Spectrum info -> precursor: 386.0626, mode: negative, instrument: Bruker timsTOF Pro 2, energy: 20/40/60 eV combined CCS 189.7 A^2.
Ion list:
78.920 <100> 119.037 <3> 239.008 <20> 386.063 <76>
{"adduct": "[M-H]-", "formula": "C17H18BrN5O", "smiles": "c1ccc(Br)cc1C1(CNc2ccc3nncn3n2)CCOCC1"}
